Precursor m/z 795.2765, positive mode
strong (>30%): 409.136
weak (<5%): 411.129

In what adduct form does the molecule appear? [2M+Na]+
Which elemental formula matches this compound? C16H26N4O3S2
Assign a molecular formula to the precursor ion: C32H52N8NaO6S4+
Instrument: Bruker timsTOF Pro 2
Collision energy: 20 eV
Collision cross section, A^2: 288.1
